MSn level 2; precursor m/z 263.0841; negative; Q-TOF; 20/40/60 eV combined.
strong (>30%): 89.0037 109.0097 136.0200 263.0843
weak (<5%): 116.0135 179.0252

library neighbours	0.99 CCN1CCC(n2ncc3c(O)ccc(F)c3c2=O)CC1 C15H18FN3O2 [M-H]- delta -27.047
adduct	[M-H]-
formula	C13H13FN2O3
groups	phenol; benzene ring; aryl fluoride
smiles	O=c1c2c(F)ccc(O)c2cnn1C1CCOCC1
